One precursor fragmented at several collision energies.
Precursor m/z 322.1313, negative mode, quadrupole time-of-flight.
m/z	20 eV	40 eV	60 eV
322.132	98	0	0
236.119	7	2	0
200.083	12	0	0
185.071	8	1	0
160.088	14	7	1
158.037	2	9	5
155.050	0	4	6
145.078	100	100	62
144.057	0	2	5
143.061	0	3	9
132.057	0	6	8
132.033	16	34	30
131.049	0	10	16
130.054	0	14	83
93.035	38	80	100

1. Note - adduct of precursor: [M-H]-
2. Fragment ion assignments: 93.035 C6H5O-
3. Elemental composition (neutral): C17H17N5O2
4. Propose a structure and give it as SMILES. CCc1nnnn1-c1ccccc1NC(=O)COc1ccccc1
